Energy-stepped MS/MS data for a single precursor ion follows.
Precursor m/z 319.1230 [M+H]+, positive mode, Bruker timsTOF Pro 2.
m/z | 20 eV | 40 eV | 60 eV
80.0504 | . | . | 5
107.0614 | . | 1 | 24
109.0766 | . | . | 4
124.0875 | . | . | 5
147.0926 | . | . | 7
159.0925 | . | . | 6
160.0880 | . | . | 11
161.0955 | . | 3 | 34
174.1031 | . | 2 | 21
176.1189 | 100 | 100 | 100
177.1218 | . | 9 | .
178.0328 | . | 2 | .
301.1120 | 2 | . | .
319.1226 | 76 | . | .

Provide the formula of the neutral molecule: C15H18N4O2S
Q: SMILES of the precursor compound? Cc1cnc(N2CCCC2c2nc(C(=O)O)c(C)s2)nc1C
